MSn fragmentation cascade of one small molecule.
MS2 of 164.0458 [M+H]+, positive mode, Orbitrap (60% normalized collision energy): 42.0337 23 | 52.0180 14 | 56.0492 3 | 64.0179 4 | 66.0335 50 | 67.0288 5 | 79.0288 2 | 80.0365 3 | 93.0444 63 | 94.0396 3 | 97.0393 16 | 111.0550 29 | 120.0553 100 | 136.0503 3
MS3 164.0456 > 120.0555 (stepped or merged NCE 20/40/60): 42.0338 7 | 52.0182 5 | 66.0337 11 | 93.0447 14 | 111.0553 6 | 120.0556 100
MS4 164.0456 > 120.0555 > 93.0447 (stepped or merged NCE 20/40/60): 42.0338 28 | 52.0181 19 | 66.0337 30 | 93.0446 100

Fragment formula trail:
C7H6N3O2+ -(CO2)-> C6H6N3+ -(CHN)-> C5H5N2+
Formula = C7H5N3O2
Smiles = O=C(O)c1nccn2ccnc12
